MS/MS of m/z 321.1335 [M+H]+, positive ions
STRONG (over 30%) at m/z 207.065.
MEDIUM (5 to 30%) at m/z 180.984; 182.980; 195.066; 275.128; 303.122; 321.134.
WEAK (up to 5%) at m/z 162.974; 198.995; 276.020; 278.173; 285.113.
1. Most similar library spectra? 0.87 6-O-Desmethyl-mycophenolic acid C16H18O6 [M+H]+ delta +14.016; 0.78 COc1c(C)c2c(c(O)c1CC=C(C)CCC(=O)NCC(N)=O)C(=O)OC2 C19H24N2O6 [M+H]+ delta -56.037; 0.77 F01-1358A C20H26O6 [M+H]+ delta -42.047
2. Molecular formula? C17H20O6
3. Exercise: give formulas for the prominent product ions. 303.122 C17H19O5+, 275.128 C16H19O4+, 207.065 C11H11O4+, 195.066 C10H11O4+
4. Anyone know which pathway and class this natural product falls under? Polyketides > Cyclic polyketides
5. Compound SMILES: COc1c(C)c2c(c(O)c1CC=C(C)CCC(=O)O)C(=O)OC2
6. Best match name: mycophenolic acid
7. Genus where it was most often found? Penicillium
8. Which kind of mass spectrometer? Orbitrap ID-X
9. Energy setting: 20% (normalized)
